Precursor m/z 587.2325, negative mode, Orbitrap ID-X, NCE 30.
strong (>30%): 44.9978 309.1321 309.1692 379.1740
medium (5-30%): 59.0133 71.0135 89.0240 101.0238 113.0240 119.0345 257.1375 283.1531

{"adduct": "[M+HCOO]-", "formula": "C26H38O12", "precursor_ion": "C27H39O14-", "fragments": "379.1740 C20H27O7-, 309.1692 C17H25O5-, 309.1321 C16H21O6-, 283.1531 C15H23O5-, 257.1375 C13H21O5-, 89.0240 C3H5O3-, 59.0133 C2H3O2-, 44.9978 CHO2-", "class": "Organic oxygen compounds > Organooxygen compounds > Carbohydrates and carbohydrate conjugates", "np_class": "Terpenoids; Monoterpenoids", "smiles": "CC=C1C(OC2OC(CO)C(O)C(O)C2O)OC=C2C(=O)OC3CC(C(C)CO)C(COC(=O)CC21)C3C", "name": "Jasminin", "main_genus": "Jasminum"}
